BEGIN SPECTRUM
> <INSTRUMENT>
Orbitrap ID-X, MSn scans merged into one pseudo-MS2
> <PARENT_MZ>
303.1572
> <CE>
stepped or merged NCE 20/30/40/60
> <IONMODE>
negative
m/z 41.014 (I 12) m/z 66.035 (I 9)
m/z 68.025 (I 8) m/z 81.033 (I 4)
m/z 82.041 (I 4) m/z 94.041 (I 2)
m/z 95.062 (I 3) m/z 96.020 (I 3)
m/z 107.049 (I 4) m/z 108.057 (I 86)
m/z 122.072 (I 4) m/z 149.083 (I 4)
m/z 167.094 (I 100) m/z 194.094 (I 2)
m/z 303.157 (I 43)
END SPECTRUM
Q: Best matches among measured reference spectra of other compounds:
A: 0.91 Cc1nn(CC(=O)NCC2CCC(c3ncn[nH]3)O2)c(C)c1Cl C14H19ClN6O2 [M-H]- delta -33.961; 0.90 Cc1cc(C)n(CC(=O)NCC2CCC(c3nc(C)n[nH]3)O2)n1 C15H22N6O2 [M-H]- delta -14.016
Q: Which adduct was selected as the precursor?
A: [M-H]-
Q: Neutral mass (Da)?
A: 304.1648
Q: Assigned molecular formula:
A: C14H20N6O2
Q: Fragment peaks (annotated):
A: 167.094 C7H11N4O-, 149.083 C7H9N4-, 122.072 C6H8N3-, 108.057 C5H6N3-, 107.049 C5H5N3-, 81.033 C3H3N3-, 68.025 C2H2N3-, 66.035 C4H4N-
Q: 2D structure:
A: Cc1cc(C)n(CC(=O)NCC2CCC(c3ncn[nH]3)O2)n1
